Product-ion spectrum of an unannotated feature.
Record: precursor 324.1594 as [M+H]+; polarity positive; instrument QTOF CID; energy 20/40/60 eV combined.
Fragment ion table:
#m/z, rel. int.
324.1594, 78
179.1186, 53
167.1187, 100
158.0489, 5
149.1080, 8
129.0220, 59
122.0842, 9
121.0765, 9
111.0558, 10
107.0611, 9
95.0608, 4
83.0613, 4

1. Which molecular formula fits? C15H22ClN5O
2. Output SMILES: Cn1cc(Cl)c(CNCC2CCCOC2c2nccn2C)n1
